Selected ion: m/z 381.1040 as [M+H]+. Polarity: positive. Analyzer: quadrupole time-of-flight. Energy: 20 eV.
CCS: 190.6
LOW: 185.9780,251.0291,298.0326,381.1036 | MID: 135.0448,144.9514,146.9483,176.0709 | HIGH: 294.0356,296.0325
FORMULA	C18H21ClN2O3S
FRAGMENTS	294.0356 C14H13ClNO2S+; 176.0709 C10H10NO2+; 144.9514 C5H2ClOS+
NEUTRAL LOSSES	C4H9NO (morpholine) to 294.0356
SMILES	N1(C(CNC(=O)c2ccc(Cl)s2)c2ccc(OC)cc2)CCOCC1
NAME	5-chloro-N-[2-(4-methoxyphenyl)-2-(morpholin-4-yl)ethyl]thiophene-2-carboxamide
